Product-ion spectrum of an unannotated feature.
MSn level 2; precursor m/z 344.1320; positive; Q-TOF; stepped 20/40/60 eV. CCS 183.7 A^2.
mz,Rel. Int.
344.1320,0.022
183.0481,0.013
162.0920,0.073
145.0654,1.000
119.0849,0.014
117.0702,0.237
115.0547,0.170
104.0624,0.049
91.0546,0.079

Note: [M+H]+ assumed; M = 344.1320 - 1.0073 = 343.1247 Da.
Of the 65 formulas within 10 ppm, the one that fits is C19H21NO3S (+1.5 ppm, RDBE 10).
Fragment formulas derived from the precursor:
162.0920 C10H12NO+, loss of C9H10O2S
145.0654 C10H9O+, loss of C9H13NO2S
117.0702 C9H9+, loss of C10H13NO3S
115.0547 C9H7+, loss of C10H15NO3S
91.0546 C7H7+, loss of C12H15NO3S; benzyl/tropylium
Here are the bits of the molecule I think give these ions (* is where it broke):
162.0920 *NC(=O)c1ccc2c(c1)CCC2
145.0654 *C(=O)c1ccc2c(c1)CCC2
117.0702 *c1ccc2c(c1)CCC2
115.0547 *c1ccc2c(c1)CCC2
With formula C19H21NO3S, the structure that explains the spectrum is c1(C(CS(C)(=O)=O)NC(=O)c2ccc3c(c2)CCC3)ccccc1.
